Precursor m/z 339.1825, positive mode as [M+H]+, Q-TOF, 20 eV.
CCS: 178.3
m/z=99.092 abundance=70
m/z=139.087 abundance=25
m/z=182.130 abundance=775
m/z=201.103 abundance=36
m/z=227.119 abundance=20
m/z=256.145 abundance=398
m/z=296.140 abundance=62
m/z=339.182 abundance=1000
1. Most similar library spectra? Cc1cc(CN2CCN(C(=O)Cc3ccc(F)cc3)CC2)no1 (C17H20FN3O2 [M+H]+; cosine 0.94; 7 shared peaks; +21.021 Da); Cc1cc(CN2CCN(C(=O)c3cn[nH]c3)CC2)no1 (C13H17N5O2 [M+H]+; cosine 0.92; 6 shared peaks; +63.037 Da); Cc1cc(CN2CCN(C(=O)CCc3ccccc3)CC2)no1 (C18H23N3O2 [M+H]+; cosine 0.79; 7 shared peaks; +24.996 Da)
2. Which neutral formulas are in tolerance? C12H22N10S (+0.8 ppm), C11H24ClFN8O (+2.0 ppm), C19H22N4O2 (+2.8 ppm), C15H28ClFN2O3 (-6.0 ppm); 37 CHNOPSFCl formulas within 10 ppm
3. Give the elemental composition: C19H22N4O2
4. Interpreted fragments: 296.140 C17H18N3O2+, 256.145 C15H18N3O+, 201.103 C12H13N2O+, 182.130 C9H16N3O+, 99.092 C5H11N2+
5. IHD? 11
6. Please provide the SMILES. N1(C(=O)CCc2ccc(C#N)cc2)CCN(Cc2cc(C)on2)CC1
